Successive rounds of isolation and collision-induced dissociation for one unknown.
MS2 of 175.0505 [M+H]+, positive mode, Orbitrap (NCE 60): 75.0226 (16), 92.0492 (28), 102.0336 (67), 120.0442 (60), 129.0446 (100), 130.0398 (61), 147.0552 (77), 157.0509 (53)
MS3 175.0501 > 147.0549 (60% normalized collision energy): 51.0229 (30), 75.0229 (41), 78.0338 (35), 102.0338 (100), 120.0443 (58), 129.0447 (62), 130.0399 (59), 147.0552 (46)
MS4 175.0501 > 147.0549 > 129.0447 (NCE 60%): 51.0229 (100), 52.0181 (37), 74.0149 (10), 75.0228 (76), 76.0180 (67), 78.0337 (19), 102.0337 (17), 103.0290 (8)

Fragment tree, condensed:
C9H7N2O2+ -(CO)-> C8H7N2O+ -(H2O)-> C8H5N2+
formula: C9H6N2O2
smiles: O=C(O)c1cccc2nccnc12
name: quinoxaline-5-carboxylic acid
